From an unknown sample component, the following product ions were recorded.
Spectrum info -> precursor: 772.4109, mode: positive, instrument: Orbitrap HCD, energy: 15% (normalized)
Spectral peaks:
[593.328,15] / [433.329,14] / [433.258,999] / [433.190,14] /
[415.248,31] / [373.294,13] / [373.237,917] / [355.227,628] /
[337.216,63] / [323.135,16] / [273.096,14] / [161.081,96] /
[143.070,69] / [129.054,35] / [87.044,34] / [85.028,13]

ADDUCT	[M+NH4]+
FORMULA	C38H58O15
CLASS	Steroids and steroid derivatives / Steroid lactones
SMILES	COC1C(O)C(C)OC(OC2C(CO)OC(OC3CC4CCC5C(CCC6(C)C(C7=CC(=O)OC7)CCC56O)C4(C)C(OC(C)=O)C3)C(O)C2O)C1O
